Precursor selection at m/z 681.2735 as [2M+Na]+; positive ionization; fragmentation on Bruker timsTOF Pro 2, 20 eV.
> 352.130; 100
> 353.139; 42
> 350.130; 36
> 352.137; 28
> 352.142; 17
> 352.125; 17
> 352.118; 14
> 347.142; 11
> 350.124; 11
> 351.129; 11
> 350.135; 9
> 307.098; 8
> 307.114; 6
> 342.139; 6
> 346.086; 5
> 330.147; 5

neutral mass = 329.1427
formula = C19H20FNO3
rdbe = 10
